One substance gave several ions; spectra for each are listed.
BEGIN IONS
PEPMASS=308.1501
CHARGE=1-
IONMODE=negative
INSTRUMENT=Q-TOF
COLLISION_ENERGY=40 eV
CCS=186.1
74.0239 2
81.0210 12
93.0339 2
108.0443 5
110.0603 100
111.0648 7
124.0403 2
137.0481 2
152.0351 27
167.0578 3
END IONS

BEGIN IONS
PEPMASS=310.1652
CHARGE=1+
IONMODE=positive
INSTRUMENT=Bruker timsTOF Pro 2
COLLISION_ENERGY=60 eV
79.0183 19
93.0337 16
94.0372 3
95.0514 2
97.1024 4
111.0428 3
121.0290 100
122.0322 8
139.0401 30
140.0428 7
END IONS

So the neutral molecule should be 309.1574 from 308.1501 as [M-H]-, 309.1579 from 310.1652 as [M+H]+.
- State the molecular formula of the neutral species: C16H23NO5
- What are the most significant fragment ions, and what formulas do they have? from the [M-H]- precursor, 152.0351 C7H6NO3-, 110.0603 C6H8NO-, 108.0443 C6H6NO-
- Proper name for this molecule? 2-methyl-5-({2-[(3-methylcyclohexyl)oxy]acetamido}methyl)furan-3-carboxylic acid
- Top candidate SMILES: Cc1oc(CNC(=O)COC2CCCC(C)C2)cc1C(=O)O
